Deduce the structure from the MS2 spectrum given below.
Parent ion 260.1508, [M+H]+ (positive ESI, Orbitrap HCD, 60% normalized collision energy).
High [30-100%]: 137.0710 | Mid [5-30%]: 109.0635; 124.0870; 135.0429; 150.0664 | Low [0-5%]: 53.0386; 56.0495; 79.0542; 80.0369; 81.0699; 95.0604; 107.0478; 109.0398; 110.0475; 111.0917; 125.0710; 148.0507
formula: C13H17N5O
smiles: CNc1ccc(NC(=O)c2c(C)nn(C)c2C)cn1
